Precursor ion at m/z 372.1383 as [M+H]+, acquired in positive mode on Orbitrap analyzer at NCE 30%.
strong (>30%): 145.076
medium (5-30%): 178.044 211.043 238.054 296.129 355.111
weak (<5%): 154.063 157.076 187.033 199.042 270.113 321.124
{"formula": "C19H21N3O3S", "smiles": "COc1cc(C2CC(c3ccccc3)=NN2C(N)=S)cc(OC)c1OC"}
